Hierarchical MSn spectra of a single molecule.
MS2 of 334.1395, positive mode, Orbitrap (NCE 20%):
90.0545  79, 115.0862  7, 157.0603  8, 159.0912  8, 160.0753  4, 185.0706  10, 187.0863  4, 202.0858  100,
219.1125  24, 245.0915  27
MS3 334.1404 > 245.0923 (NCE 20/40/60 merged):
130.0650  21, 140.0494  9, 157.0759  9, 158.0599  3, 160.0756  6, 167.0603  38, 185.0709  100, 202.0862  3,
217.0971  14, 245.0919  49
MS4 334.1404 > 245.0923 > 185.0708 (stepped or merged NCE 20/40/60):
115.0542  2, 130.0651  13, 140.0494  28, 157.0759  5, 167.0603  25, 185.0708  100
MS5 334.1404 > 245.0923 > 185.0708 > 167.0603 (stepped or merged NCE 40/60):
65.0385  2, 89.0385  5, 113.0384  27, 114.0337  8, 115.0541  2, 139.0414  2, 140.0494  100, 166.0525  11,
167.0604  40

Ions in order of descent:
C16H20N3O5+ -(C3H7NO2)-> C13H13N2O3+ -(C2H4O2)-> C11H9N2O+ -(H2O)-> C11H7N2+
- Fragmented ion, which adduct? [M+H]+
- So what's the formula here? C16H19N3O5
- Is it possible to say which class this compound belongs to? Carboxylic acids and derivatives
- Structure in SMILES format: COC(=O)CNC(=O)NC(Cc1c[nH]c2ccccc12)C(=O)OC
